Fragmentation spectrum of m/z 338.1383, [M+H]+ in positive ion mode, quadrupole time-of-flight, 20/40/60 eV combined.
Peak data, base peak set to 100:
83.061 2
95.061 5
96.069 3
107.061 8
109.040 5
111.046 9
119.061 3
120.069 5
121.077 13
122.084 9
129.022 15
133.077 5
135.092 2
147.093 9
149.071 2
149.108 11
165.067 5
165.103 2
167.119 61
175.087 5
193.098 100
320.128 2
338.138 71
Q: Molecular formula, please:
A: C15H20ClN5O2
Q: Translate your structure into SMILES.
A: Cn1cc(Cl)c(CNC(=O)C2CCCOC2c2nccn2C)n1
